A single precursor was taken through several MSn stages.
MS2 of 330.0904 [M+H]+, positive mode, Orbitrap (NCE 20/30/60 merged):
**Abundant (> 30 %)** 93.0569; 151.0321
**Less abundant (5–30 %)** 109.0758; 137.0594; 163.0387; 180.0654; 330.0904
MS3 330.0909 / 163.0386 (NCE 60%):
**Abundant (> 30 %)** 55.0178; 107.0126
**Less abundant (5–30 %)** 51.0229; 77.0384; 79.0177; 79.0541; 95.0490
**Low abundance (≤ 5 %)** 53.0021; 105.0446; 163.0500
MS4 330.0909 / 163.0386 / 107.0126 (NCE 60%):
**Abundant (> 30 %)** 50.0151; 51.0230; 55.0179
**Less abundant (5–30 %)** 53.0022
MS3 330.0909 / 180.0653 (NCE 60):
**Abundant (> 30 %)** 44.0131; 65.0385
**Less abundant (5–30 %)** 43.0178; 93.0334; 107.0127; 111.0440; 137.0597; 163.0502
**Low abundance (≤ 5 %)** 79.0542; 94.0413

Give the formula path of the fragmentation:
C16H16N3O3S+, minus C7H9N3S gives C9H7O3+, minus C3H4O gives C6H3O2+
C16H16N3O3S+, minus C7H6N2S gives C9H10NO3+
formula: C16H15N3O3S
smiles: O=C(NC(=S)NCc1cccnc1)c1ccc2c(c1)OCCO2
name: N-(2,3-dihydro-1,4-benzodioxin-6-ylcarbonyl)-N'-(3-pyridinylmethyl)thiourea
